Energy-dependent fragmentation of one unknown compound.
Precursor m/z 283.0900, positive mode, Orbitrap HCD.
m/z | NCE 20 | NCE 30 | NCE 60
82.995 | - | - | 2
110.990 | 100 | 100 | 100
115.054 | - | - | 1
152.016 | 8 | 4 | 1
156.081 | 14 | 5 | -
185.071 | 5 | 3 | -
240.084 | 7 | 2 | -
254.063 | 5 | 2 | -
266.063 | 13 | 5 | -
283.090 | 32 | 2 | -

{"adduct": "[M+H-H2O]+", "fragments": "266.063 C16H12NOS+; 156.081 C11H10N+; 110.990 C5H3OS+", "formula": "C16H16N2O2S", "smiles": "Cn1ccc2cc(C(O)CNC(=O)c3ccsc3)ccc21"}
